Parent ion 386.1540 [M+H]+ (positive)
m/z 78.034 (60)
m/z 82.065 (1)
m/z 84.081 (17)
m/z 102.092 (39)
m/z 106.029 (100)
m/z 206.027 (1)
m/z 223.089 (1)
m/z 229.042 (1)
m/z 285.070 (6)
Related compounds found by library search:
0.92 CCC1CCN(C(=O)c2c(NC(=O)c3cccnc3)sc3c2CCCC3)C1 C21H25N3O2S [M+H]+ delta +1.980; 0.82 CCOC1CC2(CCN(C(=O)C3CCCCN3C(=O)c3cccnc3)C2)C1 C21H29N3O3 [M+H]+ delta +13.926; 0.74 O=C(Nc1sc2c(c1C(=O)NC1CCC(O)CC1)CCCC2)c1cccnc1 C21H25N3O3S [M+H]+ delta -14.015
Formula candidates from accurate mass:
C12H25ClFN7O2S (+1.1 ppm), C20H23N3O3S (+1.8 ppm), C20H23F4NS (-5.2 ppm), C9H20F5N7O4 (-7.7 ppm), C15H27ClF2N3O2P (-7.9 ppm); 104 CHNOPSFCl formulas within 10 ppm
What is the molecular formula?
C20H23N3O3S
List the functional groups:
amide; alcohol; pyridine; pyrrolidine; thiophene
What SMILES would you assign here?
O=C(Nc1sc2c(c1C(=O)N1CCC(CO)C1)CCCC2)c1cccnc1
What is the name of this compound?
N-{3-[3-(hydroxymethyl)pyrrolidine-1-carbonyl]-4,5,6,7-tetrahydro-1-benzothiophen-2-yl}pyridine-3-carboxamide
Instrument:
Bruker timsTOF Pro 2
CE:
60 eV
CCS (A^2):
194.5
